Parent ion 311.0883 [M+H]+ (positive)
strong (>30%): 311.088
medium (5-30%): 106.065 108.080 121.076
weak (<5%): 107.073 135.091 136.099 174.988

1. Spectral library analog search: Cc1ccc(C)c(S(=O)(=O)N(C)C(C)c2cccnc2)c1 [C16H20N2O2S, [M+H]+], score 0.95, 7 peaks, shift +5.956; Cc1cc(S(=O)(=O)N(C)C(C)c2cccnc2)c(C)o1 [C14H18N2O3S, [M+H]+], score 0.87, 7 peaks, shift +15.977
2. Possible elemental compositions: C14H18N2O2S2 (+0.2 ppm), C12H12F2N6S (-0.6 ppm), C10H15FN2O8 (-0.7 ppm), C9H13F3N6OS (-4.3 ppm), C9H18F4N2OS2 (+4.4 ppm); 30 CHNOPSFCl formulas within 5 ppm
3. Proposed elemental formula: C14H18N2O2S2
4. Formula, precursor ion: C14H19N2O2S2+
5. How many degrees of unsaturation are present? 7
6. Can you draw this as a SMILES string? Cc1cc(S(=O)(=O)N(C)C(C)c2cccnc2)sc1C
7. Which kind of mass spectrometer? Orbitrap ID-X
8. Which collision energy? NCE 20
